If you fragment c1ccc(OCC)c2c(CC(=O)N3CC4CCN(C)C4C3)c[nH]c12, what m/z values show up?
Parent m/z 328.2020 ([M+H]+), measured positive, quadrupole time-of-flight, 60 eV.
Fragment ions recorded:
#Peak m/z | abundance | ion
174.092 | 20 | C11H12NO+
159.068 | 25 | C10H9NO+
146.097 | 53 | C10H12N+
146.060 | 18 | C9H8NO+
131.073 | 92 | C9H9N+
130.066 | 100 | C9H8N+
129.068 | 18 | 
128.058 | 15 | 
127.123 | 28 | C7H15N2+
118.065 | 11 | C8H8N+
117.058 | 8 | C8H7N+
110.097 | 25 | C7H12N+
103.055 | 24 | 
98.097 | 10 | C6H12N+
96.081 | 10 | C6H10N+
77.039 | 9 | C6H5+
